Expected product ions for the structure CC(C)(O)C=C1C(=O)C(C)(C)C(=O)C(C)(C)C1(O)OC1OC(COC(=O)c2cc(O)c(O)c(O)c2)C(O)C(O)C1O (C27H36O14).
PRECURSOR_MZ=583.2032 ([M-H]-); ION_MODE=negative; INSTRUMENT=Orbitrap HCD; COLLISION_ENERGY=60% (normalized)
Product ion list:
DOMINANT (> 30 %): [123.0085 [C6H3O3-], 124.0163 [C6H4O3-], 125.0241 [C6H5O3-], 168.0060 [C7H4O5-], 169.0139 [C7H5O5-], 211.0240 [C9H7O6-]]
INTERMEDIATE (5–30 %): [59.0135 [C2H3O2-], 71.0135 [C3H3O2-], 95.0135 [C5H3O2-], 107.0135 [C6H3O2-], 111.0085 [C5H3O3-], 139.0034 [C6H3O4-], 140.0112 [C6H4O4-], 141.0191 [C6H5O4-], 151.0034 [C7H3O4-], 166.9983 [C7H3O5-], 181.0140 [C8H5O5-], 271.0447 [C11H11O8-]]
MINOR (≤ 5 %): [85.0292 [C4H5O2-], 97.0292 [C5H5O2-]]
